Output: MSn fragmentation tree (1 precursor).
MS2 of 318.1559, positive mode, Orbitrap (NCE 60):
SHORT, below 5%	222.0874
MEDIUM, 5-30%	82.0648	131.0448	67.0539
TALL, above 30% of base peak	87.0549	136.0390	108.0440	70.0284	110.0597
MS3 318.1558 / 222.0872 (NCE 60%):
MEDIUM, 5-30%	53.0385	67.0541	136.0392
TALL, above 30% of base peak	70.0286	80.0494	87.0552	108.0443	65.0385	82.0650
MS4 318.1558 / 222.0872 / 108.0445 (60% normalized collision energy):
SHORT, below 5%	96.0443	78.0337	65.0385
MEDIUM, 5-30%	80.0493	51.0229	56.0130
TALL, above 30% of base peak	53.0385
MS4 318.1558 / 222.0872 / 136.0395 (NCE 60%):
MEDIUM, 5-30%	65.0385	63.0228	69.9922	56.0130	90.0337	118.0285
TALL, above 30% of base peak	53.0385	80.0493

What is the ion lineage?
C15H20N5O3+, minus C5H8N2 gives C10H12N3O3+, minus C4H6N2O2 gives C6H6NO+
C15H20N5O3+, minus C5H8N2 gives C10H12N3O3+, minus C3H6N2O gives C7H6NO2+
{"adduct": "[M+H]+", "formula": "C15H19N5O3", "smiles": "c1coc(C(CNC(=O)N2CCNC2=O)n2nc(C)cc2C)c1"}
